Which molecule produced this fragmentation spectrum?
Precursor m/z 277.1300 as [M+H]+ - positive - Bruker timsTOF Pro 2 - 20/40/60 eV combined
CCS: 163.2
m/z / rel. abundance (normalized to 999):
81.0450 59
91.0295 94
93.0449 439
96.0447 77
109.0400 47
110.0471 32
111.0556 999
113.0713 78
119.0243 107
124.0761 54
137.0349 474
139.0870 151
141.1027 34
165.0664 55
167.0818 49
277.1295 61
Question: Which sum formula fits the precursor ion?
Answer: C13H17N4O3+
Question: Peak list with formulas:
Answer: 137.0349 C6H5N2O2+, 111.0556 C5H7N2O+, 93.0449 C5H5N2+
Question: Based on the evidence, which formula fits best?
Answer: C13H16N4O3
Question: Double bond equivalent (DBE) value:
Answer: 8
Question: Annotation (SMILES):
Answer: c1ccc(NC(=O)NCc2cc(C)no2)c(OCC)n1
